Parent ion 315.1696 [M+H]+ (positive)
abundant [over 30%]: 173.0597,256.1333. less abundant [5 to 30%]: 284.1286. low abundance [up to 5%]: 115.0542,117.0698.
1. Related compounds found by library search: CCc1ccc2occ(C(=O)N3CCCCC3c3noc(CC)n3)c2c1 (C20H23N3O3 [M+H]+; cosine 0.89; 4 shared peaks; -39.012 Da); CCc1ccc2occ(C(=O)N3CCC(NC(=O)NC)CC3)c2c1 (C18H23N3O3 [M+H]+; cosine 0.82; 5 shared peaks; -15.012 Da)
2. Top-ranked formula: C18H22N2O3
3. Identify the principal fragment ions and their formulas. 284.1286 C17H18NO3+; 256.1333 C16H18NO2+; 173.0597 C11H9O2+; 115.0542 C9H7+
4. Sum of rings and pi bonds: 9
5. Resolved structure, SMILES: CCc1ccc2occ(C(=O)N3CCCCC3C(=O)NC)c2c1
6. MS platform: Orbitrap ID-X
7. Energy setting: NCE 20/30/60 merged
